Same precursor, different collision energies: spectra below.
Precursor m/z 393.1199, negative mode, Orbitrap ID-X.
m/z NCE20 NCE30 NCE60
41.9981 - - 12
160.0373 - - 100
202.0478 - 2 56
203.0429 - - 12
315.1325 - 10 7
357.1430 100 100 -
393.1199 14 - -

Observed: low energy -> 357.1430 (C17H20F3N2O3-) base peak; high energy -> 160.0373 (C7H5F3N-) base peak.
{"adduct": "[M+Cl]-", "formula": "C17H21F3N2O3", "smiles": "CC(=O)Nc1cc(C(=O)NC2CCC(CO)CC2)cc(C(F)(F)F)c1"}
